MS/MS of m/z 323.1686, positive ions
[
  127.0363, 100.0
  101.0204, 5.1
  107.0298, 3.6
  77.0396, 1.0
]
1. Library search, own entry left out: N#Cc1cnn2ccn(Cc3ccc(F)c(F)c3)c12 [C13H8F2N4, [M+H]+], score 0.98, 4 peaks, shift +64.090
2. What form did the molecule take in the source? [M+H]+
3. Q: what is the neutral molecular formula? C16H20F2N4O
4. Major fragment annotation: 127.0363 C7H5F2+
5. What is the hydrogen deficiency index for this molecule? 8
6. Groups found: amide; tertiary amine; benzene ring; pyrazole; aryl fluoride
7. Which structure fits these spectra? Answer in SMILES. Fc1cccc(F)c1CN(CC)CC(=O)Nc1c(C)n[nH]c1C
8. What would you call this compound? 2-{[(2,6-difluorophenyl)methyl](ethyl)amino}-N-(3,5-dimethyl-1H-pyrazol-4-yl)acetamide
9. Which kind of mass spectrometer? Bruker timsTOF Pro 2
10. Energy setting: 60 eV
11. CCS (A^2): 170.4
